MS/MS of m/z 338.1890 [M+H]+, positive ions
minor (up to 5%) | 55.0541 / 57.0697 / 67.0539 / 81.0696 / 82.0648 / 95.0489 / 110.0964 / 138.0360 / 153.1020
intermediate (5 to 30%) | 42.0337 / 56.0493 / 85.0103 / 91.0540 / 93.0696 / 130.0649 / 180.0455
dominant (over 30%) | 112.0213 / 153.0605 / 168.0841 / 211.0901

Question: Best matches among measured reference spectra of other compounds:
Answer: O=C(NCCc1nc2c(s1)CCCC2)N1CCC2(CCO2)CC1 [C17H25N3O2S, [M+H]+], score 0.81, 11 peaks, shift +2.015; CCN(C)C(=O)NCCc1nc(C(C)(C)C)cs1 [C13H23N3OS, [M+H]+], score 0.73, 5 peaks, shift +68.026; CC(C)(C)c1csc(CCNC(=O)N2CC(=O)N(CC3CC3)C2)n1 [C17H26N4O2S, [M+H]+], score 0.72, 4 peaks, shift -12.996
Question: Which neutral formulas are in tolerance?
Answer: C15H29FNO4P (-0.3 ppm), C17H27N3O2S (-2.0 ppm), C18H28NO3P (+3.1 ppm), C25H23N (-3.9 ppm); 13 CHNOPSFCl formulas within 5 ppm
Question: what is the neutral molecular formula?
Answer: C17H27N3O2S
Question: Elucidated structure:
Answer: CC(C)(C)c1nc(CCNC(=O)N2CCC3(CCO3)CC2)cs1
Question: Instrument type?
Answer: Orbitrap ID-X
Question: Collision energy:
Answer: NCE 60%
